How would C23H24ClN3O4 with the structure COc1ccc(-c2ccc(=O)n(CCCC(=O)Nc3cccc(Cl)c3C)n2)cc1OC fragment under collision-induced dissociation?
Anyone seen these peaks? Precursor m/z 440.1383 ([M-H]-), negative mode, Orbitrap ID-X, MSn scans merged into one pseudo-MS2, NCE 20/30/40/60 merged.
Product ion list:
# >30%
41.0031	131.0139	132.0217	146.0373	147.0451	173.0243	188.0478	216.0539	231.0773
# 5-30%
103.0190	145.0295	160.0530	201.0304	205.0138	208.0535	440.1385
